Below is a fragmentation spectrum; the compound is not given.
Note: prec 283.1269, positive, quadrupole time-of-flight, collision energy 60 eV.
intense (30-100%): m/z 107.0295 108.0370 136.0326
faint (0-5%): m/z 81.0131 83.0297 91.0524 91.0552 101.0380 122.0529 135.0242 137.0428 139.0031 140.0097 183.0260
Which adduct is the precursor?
[M+H]+
Elemental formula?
C14H19FN2OS
Best-matching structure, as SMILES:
CSCc1cc(C(=O)N2CCCC(N)C2)ccc1F
